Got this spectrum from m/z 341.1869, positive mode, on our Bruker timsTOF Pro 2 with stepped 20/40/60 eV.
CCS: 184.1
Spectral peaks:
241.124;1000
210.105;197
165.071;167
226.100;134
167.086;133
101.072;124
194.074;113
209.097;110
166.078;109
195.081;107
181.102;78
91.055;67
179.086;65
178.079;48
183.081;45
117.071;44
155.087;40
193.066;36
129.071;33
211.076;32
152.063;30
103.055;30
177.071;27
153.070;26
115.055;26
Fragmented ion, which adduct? [M+H]+. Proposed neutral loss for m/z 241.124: C4H8N2O. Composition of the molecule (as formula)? C20H24N2O3. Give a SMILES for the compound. COc1ccc(CC(NC(=O)N2CCC2)c2ccccc2)cc1OC.
